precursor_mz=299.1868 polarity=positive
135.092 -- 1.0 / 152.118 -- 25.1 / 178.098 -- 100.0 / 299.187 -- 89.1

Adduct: [M+H]+
Formula: C17H22N4O
Fragments: 178.098 C9H12N3O+, 152.118 C8H14N3+
Smiles: Cn1ccnc1C1CCN(C(=O)NCCc2ccccc2)C1
Instrument: Orbitrap ID-X
Collision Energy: NCE 20
